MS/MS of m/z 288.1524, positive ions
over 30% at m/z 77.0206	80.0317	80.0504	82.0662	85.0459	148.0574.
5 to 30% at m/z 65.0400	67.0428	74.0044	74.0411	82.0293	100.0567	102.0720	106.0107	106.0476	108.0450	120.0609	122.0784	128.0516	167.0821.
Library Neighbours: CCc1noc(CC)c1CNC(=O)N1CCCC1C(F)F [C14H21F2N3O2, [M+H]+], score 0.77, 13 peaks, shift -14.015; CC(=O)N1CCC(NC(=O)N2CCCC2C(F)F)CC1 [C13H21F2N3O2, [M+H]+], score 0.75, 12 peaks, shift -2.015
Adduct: [M+H]+
Formula: C13H19F2N3O2
Precursor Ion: C13H20F2N3O2+
Fragments: 148.0574 C6H8F2NO+; 122.0784 C5H10F2N+; 106.0107 C3H2F2NO+; 85.0459 C5H6F+; 82.0662 C5H8N+; 80.0317 C2H4F2N+; 77.0206 C3H3F2+; 67.0428 C4H5N+
Groups: urea; pyrrolidine
Smiles: Cc1noc(C)c1CCNC(=O)N1CCCC1C(F)F
Name: (2S)-2-(difluoromethyl)-N-[2-(3,5-dimethyl-1,2-oxazol-4-yl)ethyl]pyrrolidine-1-carboxamide
Instrument: Bruker timsTOF Pro 2
Collision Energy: 60 eV
Ccs: 157.6
